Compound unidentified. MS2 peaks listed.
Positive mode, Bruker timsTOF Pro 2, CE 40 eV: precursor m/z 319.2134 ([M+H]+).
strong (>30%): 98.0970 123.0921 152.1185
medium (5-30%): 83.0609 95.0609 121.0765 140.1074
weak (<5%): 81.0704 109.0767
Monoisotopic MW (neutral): 318.2056. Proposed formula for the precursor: C17H27N4O2+. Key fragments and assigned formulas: 152.1185 C8H14N3+; 140.1074 C8H14NO+; 123.0921 C7H11N2+; 98.0970 C6H12N+; 95.0609 C5H7N2+. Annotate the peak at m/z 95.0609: C5H7N2+. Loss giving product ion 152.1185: C9H13NO2. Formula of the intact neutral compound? C17H26N4O2. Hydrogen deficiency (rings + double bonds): 7. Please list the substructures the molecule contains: amide, pyrrolidine, imidazole. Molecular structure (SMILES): CC(=O)NC1(C(=O)N2CCC(c3nccn3C)C2)CCCCC1.
